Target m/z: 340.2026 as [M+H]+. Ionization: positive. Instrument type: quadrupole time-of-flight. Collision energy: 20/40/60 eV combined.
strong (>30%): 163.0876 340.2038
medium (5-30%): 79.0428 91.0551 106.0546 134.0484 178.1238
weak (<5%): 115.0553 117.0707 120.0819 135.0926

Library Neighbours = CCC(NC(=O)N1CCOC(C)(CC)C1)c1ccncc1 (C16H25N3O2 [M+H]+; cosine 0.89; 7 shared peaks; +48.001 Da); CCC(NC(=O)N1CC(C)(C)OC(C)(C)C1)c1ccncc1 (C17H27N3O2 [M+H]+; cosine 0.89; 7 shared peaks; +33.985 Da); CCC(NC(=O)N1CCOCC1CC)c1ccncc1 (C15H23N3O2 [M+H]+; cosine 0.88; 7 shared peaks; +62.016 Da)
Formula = C20H25N3O2
Fragments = 178.1238 C11H16NO+; 163.0876 C9H11N2O+; 134.0484 C7H6N2O+; 117.0707 C9H9+; 106.0546 C6H6N2+; 91.0551 C7H7+; 79.0428 C5H5N+
Smiles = CCC(NC(=O)N1CCOC(Cc2ccccc2)C1)c1ccncc1
